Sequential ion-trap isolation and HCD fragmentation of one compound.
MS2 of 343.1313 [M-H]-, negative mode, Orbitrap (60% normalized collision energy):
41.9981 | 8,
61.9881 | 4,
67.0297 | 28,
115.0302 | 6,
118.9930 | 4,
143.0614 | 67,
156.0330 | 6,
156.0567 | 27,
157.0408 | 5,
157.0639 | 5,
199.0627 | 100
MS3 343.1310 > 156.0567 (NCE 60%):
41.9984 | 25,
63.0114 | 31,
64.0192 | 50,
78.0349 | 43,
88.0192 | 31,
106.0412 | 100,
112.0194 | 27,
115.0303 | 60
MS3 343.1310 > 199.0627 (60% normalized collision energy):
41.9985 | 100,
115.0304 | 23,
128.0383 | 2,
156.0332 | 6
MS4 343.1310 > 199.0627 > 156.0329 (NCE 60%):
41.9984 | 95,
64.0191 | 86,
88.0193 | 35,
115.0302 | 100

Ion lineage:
C19H15N6O- -(C10H9N3O)-> C9H6N3-
C19H15N6O- -(C9H8N2)-> C10H7N4O- -(CH3N2)-> C9H4N2O-
formula	C19H16N6O
smiles	Cc1nc(-c2cccc(NC(=O)c3ccc(-n4ccnc4)cc3)c2)n[nH]1
